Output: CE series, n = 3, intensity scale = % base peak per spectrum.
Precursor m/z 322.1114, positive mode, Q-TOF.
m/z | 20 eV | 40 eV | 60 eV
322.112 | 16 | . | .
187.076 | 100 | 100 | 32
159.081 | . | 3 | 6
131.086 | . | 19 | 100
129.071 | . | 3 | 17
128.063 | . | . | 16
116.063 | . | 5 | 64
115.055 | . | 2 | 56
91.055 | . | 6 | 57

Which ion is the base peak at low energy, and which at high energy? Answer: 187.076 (C12H11O2+) and 131.086 (C10H11+), respectively.
1. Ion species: [M+H]+
2. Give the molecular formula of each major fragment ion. 187.076 C12H11O2+; 131.086 C10H11+; 129.071 C10H9+; 128.063 C10H8+; 116.063 C9H8+; 115.055 C9H7+
3. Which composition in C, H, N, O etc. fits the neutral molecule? C16H19NO4S
4. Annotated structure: Cc1ccc(C)c2c(C)c(C(=O)N3CC(S(C)(=O)=O)C3)oc12
5. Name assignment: 3-methanesulfonyl-1-(3,4,7-trimethyl-1-benzofuran-2-carbonyl)azetidine
